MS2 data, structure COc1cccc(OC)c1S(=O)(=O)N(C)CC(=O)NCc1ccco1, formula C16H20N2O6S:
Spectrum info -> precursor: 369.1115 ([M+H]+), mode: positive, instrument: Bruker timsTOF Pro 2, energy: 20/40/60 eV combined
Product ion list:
- major (>30%): 81.034
- moderate (5-30%): 77.040	107.014	107.050	141.002	201.023	231.044	244.065
